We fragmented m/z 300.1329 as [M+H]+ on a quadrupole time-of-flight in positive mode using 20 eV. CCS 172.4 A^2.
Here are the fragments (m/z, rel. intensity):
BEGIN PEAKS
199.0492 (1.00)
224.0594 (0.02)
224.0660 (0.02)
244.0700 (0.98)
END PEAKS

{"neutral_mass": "299.1245", "precursor_ion": "C14H17F3N3O+", "fragments": "244.0700 C10H9F3N3O+; 199.0492 C9H6F3N2+", "neutral_losses": "C4H8 (butene) to 244.0700", "formula": "C14H16F3N3O", "rdbe": "7", "groups": "amide, aniline nitrogen, nitrile, benzene ring, trifluoromethyl", "smiles": "CC(C)(C)NC(=O)CNc1ccc(C#N)c(C(F)(F)F)c1"}
